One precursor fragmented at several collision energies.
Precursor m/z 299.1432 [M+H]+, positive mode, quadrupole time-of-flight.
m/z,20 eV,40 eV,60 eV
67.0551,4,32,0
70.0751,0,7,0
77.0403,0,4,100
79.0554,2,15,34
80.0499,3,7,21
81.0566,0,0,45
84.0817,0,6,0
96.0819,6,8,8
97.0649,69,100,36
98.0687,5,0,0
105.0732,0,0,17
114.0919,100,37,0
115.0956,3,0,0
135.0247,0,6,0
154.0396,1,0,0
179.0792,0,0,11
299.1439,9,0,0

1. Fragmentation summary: 114.0919 C6H12NO+, 97.0649 C6H9O+, 81.0566 C5H7N+, 80.0499 C5H6N+, 79.0554 C6H7+, 67.0551 C5H7+
2. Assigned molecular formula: C14H22N2O3S
3. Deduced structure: NCC1(NS(=O)(=O)c2ccccc2CC)CCOCC1
